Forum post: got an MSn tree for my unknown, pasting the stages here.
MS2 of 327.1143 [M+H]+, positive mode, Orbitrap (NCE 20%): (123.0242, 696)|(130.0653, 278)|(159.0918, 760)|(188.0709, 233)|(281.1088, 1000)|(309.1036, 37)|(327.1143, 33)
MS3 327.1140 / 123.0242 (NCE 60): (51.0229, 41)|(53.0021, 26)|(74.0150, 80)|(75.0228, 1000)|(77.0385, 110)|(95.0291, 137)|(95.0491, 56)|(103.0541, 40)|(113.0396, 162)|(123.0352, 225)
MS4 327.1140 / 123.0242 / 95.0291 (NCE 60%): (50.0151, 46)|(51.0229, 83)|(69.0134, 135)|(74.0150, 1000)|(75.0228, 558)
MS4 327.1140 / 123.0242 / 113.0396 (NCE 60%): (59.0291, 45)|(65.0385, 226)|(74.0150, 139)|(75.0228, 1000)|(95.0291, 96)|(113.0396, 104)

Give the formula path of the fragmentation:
C18H16FN2O3+, minus C11H12N2O2 gives C7H4FO+, minus CO gives C6H4F+
{"formula": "C18H15FN2O3", "smiles": "N(C(=O)c1ccc(F)cc1)C(Cc1c[nH]c2ccccc12)C(=O)O"}
